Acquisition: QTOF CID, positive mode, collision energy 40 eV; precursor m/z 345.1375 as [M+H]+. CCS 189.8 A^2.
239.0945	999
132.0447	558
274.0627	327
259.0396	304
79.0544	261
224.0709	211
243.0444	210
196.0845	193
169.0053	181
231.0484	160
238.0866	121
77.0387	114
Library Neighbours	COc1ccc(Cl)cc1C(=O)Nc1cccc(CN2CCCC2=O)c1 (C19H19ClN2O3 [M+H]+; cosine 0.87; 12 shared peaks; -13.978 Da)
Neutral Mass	344.1292
Candidate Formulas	C15H22FN2O4P (+0.3 ppm), C10H23ClFN6O2P (+2.8 ppm), C19H21ClN2O2 (+3.1 ppm); 72 CHNOPSFCl formulas within 10 ppm
Formula	C19H21ClN2O2
Precursor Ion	C19H22ClN2O2+
Neutral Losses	C4H9N (pyrrolidine) to 274.0627
Rdbe	10
Groups	amide, methoxy, tertiary amine, benzene ring, pyrrolidine, aryl chloride
Smiles	COc1ccc(Cl)cc1C(=O)Nc1cccc(CN2CCCC2)c1
